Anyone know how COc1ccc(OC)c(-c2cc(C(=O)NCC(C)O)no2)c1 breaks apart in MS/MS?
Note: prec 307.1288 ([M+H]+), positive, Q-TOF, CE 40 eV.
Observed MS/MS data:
77.0391: 0.10 (C6H5+)
91.0548: 0.27 (C7H7+)
105.0579: 0.07
108.0574: 0.51 (C7H8O+)
109.0664: 0.07 (C7H9O+)
116.0496: 0.18
117.0571: 0.14
121.0654: 0.24 (C8H9O+)
133.0524: 0.19
136.0522: 1.00 (C8H8O2+)
146.0605: 0.43 (C9H8NO+)
148.0528: 0.25
148.0750: 0.07 (C9H10NO+)
161.0476: 0.14 (C9H7NO2+)
162.0550: 0.11 (C9H8NO2+)
163.0632: 0.09 (C9H9NO2+)
165.0550: 0.64
176.0710: 0.14 (C10H10NO2+)
231.0773: 0.08 (C12H11N2O3+)
232.0610: 0.29 (C12H10NO4+)
Ion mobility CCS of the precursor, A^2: 175.5
